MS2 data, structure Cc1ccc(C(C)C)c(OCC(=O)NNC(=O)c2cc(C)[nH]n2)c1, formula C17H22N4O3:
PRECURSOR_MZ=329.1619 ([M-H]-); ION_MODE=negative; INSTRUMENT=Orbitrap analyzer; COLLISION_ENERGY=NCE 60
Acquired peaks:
+++ (over 30%): 81.046	149.097
++ (5 to 30%): 123.057
+ (up to 5%): 40.019	41.998	82.030	138.055	139.063
